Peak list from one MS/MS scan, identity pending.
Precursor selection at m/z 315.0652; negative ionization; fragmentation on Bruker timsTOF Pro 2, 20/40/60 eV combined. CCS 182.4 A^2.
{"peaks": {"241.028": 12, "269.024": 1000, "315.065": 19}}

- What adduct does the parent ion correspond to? [M-H]-
- Uncharged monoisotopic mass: 316.0727
- What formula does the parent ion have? C15H12ClN4O2-
- What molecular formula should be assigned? C15H13ClN4O2
- Double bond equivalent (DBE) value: 11
- Give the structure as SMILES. CCOC(=O)Nc1c(-c2ccc(Cl)cc2)nc2ncccn12
